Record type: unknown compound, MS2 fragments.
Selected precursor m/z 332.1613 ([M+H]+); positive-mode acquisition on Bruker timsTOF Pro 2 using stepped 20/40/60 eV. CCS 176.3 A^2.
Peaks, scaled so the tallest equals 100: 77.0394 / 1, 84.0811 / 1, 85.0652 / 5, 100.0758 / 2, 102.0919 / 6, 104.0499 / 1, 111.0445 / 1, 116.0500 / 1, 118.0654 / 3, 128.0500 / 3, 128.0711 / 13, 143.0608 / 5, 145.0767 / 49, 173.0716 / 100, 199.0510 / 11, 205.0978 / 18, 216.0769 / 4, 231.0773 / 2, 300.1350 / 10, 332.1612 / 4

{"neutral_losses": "CH4O (methanol) to 300.1350", "formula": "C17H21N3O4", "smiles": "COC(=O)c1c(NC(=O)N2CCCC2CO)c2ccccc2n1C", "name": "methyl 3-{[2-(hydroxymethyl)pyrrolidine-1-carbonyl]amino}-1-methyl-1H-indole-2-carboxylate"}
